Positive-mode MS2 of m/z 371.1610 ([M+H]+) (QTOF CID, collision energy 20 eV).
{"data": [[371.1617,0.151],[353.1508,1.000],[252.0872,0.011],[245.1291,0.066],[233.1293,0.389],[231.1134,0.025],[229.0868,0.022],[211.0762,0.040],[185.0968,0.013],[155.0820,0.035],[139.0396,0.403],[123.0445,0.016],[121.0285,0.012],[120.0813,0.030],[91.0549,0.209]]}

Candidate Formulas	C20H22N2O5 (+2.3 ppm), C15H23ClN6O3 (+4.6 ppm), C11H21F3N8OS (+7.1 ppm); 86 CHNOPSFCl formulas within 10 ppm
Formula	C20H22N2O5
Fragments	353.1508 C20H21N2O4+, 245.1291 C14H17N2O2+, 233.1293 C13H17N2O2+, 155.0820 C7H11N2O2+, 139.0396 C7H7O3+, 120.0813 C8H10N+, 91.0549 C7H7+
Smiles	Cc1oc(CN(C)C(=O)C2CC(=O)N(Cc3ccccc3)C2)cc1C(=O)O
